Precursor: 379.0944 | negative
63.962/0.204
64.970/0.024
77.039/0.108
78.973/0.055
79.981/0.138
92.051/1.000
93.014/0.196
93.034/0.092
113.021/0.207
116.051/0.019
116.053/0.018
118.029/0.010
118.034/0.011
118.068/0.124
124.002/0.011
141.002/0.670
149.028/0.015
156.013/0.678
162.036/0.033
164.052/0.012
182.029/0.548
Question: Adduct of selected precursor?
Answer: [M-H]-
Question: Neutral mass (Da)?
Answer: 380.1006
Question: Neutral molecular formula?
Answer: C18H18F2N2O3S
Question: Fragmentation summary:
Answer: 156.013 C6H6NO2S-, 141.002 C6H5O2S-, 92.051 C6H6N-
Question: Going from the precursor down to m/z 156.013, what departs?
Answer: C12H11F2NO
Question: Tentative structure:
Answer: O=C(c1ccc(F)cc1F)N1CCC(NS(=O)(=O)c2ccccc2)CC1
Question: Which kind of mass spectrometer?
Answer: Bruker timsTOF Pro 2
Question: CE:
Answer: 60 eV
Question: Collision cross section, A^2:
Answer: 189.5
